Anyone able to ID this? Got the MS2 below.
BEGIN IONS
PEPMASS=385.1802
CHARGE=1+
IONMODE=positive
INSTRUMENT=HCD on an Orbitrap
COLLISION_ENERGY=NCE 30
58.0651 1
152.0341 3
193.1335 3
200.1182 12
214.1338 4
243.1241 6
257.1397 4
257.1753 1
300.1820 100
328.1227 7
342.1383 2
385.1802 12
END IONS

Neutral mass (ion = [M+H]+): 385.1802 - 1.0073 = 384.1729 Da.
Mass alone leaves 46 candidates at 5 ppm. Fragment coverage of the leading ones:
C19H24N6OS -0.8 ppm, 97%
C11H26ClFN10S -1.5 ppm, 96%
C16H22F2N6O3 +2.0 ppm, 93%
C16H25FN6O2S -3.8 ppm, 92%
C11H23ClF2N10O +4.3 ppm, 92%
Fragment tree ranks C19H24N6OS first (-0.8 ppm, RDBE 11).
Main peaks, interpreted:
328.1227 C16H18N5OS+, loss of C3H7N
300.1820 C16H22N5O+, loss of C3H3NS
257.1397 C14H17N4O+, loss of C5H8N2S
243.1241 C13H15N4O+, loss of C6H10N2S
214.1338 C13H16N3+, loss of C6H9N3OS
200.1182 C12H14N3+, loss of C7H11N3OS
Matched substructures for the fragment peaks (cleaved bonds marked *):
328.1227 *C(c1ccnc(N2CCCC2)n1)C1(*)CN(C(=O)c2nccs2)C1
300.1820 *C(=O)N1CC2(CN(C)CC2c2ccnc(N3CCCC3)n2)C1
This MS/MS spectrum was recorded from CN1CC(c2ccnc(N3CCCC3)n2)C2(C1)CN(C(=O)c1nccs1)C2, which has the formula C19H24N6OS.
